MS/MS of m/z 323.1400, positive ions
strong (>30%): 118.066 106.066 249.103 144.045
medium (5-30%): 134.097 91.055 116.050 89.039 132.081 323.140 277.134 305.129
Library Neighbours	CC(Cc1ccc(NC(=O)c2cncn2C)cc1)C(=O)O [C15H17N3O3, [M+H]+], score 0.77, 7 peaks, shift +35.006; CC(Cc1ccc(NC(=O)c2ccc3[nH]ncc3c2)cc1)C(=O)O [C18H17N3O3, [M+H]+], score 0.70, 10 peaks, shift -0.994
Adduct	[M+H]+
Neutral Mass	322.1317
Formula	C19H18N2O3
Fragments	249.103 C16H13N2O+, 118.066 C8H8N+, 106.066 C7H8N+
Diagnostic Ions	91.055 = benzyl/tropylium
Smiles	c1cccc2cc(C(=O)Nc3ccc(CC(C)C(=O)O)cc3)[nH]c12
Instrument	Bruker timsTOF Pro 2
Collision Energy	20/40/60 eV combined
Ccs	175.5
